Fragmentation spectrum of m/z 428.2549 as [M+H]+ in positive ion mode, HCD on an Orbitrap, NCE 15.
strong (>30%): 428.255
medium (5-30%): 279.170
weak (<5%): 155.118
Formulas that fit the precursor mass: C17H39ClN5O3P (-0.7 ppm), C24H33N3O4 (+1.2 ppm), C25H29N7 (-1.9 ppm), C27H32F3N (-2.5 ppm), C22H38FN3S2 (-3.5 ppm); 35 CHNOPSFCl formulas within 5 ppm
What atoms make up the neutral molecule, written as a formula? C24H33N3O4
Give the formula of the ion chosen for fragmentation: C24H34N3O4+
Functional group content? amide, alcohol, methoxy, tertiary amine, benzene ring, piperazine
Any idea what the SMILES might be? N(C(=O)CN1CCN(CC(O)COc2ccccc2OC)CC1)c1c(C)cccc1C
Any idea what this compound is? ranolazine
